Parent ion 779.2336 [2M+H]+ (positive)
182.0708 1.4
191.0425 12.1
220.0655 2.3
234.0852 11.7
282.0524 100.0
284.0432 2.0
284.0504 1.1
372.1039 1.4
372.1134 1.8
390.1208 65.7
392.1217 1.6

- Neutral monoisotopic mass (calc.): 389.1133
- Formula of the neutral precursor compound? C15H18F3N5O2S
- Instrument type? Bruker timsTOF Pro 2
- CE: 40 eV
- CCS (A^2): 265.3
